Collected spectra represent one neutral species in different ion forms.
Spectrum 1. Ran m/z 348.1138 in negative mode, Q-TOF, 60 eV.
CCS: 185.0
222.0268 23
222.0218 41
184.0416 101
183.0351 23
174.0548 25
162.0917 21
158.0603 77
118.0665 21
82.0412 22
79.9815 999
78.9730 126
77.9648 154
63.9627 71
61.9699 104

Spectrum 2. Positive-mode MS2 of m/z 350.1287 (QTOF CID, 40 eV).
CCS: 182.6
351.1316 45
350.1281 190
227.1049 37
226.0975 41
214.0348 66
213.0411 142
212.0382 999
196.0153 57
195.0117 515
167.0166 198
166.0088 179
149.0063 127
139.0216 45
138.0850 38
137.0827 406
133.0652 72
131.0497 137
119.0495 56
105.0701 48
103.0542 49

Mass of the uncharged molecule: 349.1211 from 348.1138 as [M-H]-; 349.1214 from 350.1287 as [M+H]+.
{"formula": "C15H19N5O3S", "fragments": "from the [M+H]+ precursor, 212.0382 C9H10NO3S+, 195.0117 C9H7O3S+, 167.0166 C8H7O2S+, 137.0827 C6H9N4+, 131.0497 C9H7O+", "smiles": "Cc1cc(C(=O)N2CCn3c(C)nnc3C2)cc(S(N)(=O)=O)c1C"}
